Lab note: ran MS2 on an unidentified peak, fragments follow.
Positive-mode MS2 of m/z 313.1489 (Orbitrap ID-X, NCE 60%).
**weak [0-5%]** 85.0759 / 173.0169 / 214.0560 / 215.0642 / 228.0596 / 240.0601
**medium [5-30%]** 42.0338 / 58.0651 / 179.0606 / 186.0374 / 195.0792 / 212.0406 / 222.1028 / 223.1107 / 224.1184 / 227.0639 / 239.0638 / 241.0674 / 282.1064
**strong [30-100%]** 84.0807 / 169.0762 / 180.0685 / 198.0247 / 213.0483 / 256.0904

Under [M+H]+, neutral M equals 313.1489 - 1.0073 = 312.1416 Da.
With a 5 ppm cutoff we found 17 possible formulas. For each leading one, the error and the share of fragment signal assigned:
C11H19F3N4O3 +2.2 ppm, 77%
C17H20N4S +2.4 ppm, 99%
C16H22ClFN2O +3.7 ppm, 71%
C15H22FN2O2P +4.3 ppm, 54%
Fragment-based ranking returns C17H20N4S; error = +2.4 ppm, RDBE = 10.
Interpreting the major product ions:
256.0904 C14H14N3S+, loss of C3H7N
213.0483 C12H9N2S+, loss of C5H12N2
198.0247 C11H6N2S+, loss of C6H15N2
169.0762 C11H9N2+, loss of C6H12N2S
84.0807 C5H10N+, loss of C12H11N3S
Best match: olanzapine (C17H20N4S), SMILES Cc1cc2c(s1)Nc1ccccc1N=C2N1CCN(C)CC1
